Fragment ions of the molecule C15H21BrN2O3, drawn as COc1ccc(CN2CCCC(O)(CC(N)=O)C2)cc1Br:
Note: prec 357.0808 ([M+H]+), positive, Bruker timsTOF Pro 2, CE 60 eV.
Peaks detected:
strong (>30%): 198.9759 [C8H8BrO+] 77.0395 [C6H5+] 105.0341 [C7H5O+]
weak (<5%): 91.0545 [C7H7+] 90.0470 [C7H6+]
CCS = 176.2
